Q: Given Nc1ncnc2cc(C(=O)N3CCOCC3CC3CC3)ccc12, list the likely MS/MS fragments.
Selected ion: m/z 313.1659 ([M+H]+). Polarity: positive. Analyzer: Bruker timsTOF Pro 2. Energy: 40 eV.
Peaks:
tall (>30%): m/z 145.0641 172.0516 313.1660
medium (5-30%): m/z 117.0455 144.0564 159.0800 174.0671 215.0935
short (<5%): m/z 79.0549 81.0703 201.0782 231.0883 257.1043
Ion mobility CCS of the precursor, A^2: 180.1
